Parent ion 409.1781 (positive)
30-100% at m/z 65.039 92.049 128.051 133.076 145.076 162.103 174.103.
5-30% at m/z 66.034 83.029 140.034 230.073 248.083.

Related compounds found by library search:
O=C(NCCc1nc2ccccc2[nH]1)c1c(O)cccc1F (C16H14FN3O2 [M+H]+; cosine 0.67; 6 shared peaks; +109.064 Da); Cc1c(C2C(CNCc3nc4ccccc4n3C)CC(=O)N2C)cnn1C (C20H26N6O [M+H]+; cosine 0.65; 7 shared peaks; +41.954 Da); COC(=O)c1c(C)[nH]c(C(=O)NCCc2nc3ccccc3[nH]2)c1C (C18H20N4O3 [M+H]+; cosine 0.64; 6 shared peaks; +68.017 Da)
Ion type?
[M+H]+
Formula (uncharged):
C21H21FN6O2
What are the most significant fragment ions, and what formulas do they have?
174.103 C10H12N3+, 162.103 C9H12N3+, 145.076 C9H9N2+, 133.076 C8H9N2+, 92.049 C6H6N+
Identify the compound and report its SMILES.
O=C(NCc1ncccc1F)c1coc(CCNCCc2nc3ccccc3[nH]2)n1
Which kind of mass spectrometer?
Orbitrap ID-X, MSn scans merged into one pseudo-MS2
Collision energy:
stepped or merged NCE 20/30/40/60
